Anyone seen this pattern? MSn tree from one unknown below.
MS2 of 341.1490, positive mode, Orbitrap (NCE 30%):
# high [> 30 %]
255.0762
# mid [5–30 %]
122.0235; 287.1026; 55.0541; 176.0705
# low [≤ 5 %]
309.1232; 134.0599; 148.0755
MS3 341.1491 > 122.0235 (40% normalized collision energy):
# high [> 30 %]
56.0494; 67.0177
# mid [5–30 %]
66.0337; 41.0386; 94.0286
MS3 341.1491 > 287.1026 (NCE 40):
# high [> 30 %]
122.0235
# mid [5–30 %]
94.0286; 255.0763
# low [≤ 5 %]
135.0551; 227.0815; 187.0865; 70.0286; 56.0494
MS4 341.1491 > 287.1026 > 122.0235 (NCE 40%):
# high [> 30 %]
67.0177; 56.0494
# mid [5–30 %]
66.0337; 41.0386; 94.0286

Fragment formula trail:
C19H21N2O4+ -(C13H17NO2)-> C6H4NO2+
C19H21N2O4+ -(C4H6)-> C15H15N2O4+ -(C9H11NO2)-> C6H4NO2+
What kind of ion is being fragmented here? [M+H]+
Formula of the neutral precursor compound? C19H20N2O4
Putative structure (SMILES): COC(=O)c1ccccc1N(C)C(=O)c1ccnc(OCC2CC2)c1
